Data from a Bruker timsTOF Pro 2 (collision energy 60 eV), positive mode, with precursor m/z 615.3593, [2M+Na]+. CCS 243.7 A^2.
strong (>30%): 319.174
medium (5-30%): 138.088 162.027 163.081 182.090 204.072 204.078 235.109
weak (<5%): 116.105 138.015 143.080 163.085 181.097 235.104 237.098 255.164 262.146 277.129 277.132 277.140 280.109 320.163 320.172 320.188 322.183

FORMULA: C14H24N4O3
FRAGMENTS: 319.174 C14H24N4NaO3+, 162.027 C5H5N3NaO2+, 138.088 C6H13NNaO+
SMILES: CC(C)c1noc(CCNC(=O)N2CC(C)C(CO)C2)n1
